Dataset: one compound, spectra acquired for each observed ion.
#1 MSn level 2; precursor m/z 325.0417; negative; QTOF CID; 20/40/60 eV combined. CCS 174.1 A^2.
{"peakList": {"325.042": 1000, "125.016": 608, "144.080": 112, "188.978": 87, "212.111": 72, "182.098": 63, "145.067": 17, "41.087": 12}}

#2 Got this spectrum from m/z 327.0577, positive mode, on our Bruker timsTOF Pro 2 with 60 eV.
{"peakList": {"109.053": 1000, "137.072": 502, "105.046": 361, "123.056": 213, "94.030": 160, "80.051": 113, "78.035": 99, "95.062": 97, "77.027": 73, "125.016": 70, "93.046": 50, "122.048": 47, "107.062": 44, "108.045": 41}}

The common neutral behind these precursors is 326.0490 from 325.0417 as [M-H]-, 326.0504 from 327.0577 as [M+H]+.
- So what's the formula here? C14H15ClN2O3S
- For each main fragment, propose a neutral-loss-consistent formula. from the [M+H]+ precursor, 137.072 C7H9N2O+, 123.056 C6H7N2O+, 94.030 C5H4NO+, 80.051 C5H6N+, 78.035 C5H4N+
- SMILES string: COc1cc(CNS(=O)(=O)Cc2ccccc2Cl)ccn1
